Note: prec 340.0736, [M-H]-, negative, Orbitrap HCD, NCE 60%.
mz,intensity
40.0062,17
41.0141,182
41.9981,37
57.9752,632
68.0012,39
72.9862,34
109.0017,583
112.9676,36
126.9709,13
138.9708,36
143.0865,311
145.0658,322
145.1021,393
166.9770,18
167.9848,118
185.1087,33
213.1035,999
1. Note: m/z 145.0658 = C10H9O-
2. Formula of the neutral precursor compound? C15H14F3N3OS
3. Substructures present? amide; benzene ring; trifluoromethyl
4. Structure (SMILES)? Cc1cc(C)cc(C2(C(=O)Nc3nnc(C(F)(F)F)s3)CC2)c1
5. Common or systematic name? 1-(3,5-dimethylphenyl)-N-[5-(trifluoromethyl)-1,3,4-thiadiazol-2-yl]cyclopropane-1-carboxamide
